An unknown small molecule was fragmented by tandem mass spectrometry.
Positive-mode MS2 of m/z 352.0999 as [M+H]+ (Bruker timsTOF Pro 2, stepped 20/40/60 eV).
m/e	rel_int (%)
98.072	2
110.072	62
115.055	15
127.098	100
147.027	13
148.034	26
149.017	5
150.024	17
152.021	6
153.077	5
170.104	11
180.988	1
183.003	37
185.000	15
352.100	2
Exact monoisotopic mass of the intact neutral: 351.0921. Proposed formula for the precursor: C15H19ClN5OS+. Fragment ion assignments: 183.003 C9H8ClS+; 170.104 C6H12N5O+; 150.024 C9H7Cl+; 148.034 C9H8S+; 147.027 C9H7S+; 127.098 C5H11N4+; 115.055 C9H7+; 110.072 C5H8N3+. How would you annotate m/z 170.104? C6H12N5O+. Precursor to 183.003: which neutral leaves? C6H11N5O. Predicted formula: C15H18ClN5OS. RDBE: 9. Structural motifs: urea; thioether; benzene ring; aryl chloride. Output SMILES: CCc1nc(CNC(=O)NC2CCSc3ccc(Cl)cc32)n[nH]1. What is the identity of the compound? 1-(6-chloro-3,4-dihydro-2H-1-benzothiopyran-4-yl)-3-[(5-ethyl-1H-1,2,4-triazol-3-yl)methyl]urea.
